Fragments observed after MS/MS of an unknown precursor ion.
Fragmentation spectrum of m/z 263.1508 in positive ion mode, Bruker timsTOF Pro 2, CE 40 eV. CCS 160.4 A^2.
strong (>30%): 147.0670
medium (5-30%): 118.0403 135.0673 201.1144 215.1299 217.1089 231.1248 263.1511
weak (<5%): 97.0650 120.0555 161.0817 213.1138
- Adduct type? [M+H]+
- So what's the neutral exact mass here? 262.1430
- Neutral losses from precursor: CH4O (methanol) to 231.1248
- Which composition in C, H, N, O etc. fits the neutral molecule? C13H18N4O2
- Equivalents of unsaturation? 7
- Annotation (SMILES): COC1(CO)CCN(c2ncnc3[nH]ccc23)CC1
- Identify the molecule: (4-methoxy-1-{7H-pyrrolo[2,3-d]pyrimidin-4-yl}piperidin-4-yl)methanol
